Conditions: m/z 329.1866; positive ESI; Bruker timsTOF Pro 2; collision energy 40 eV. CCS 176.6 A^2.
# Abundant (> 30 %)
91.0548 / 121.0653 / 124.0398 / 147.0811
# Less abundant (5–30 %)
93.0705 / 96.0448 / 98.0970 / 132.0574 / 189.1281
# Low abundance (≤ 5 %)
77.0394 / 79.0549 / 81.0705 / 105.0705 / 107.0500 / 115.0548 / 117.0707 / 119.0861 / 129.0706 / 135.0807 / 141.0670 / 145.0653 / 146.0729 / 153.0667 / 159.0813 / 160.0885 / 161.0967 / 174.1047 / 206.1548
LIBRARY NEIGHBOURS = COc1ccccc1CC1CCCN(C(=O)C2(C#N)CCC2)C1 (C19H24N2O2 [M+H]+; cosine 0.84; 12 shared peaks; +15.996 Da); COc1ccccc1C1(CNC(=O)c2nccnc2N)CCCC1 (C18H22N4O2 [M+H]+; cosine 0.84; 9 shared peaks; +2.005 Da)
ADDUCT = [M+H]+
CANDIDATE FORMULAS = C12H24N8OS (-0.2 ppm), C13H30Cl2N4O (-1.0 ppm), C10H26FN6O3P (+1.6 ppm), C19H24N2O3 (+1.9 ppm), C12H29N2O6P (+9.1 ppm); 37 CHNOPSFCl formulas within 10 ppm
FORMULA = C19H24N2O3
FRAGMENTS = 147.0811 C10H11O+, 124.0398 C6H6NO2+, 121.0653 C8H9O+, 96.0448 C5H6NO+, 91.0548 C7H7+
DIAGNOSTIC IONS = 91.0548 = benzyl/tropylium
NAME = 1-[2-(2-methoxyphenyl)-5-methylpiperidin-1-yl]-2-(5-methyl-1,2-oxazol-3-yl)ethan-1-one
SMILES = COc1ccccc1C1CCC(C)CN1C(=O)Cc1cc(C)on1
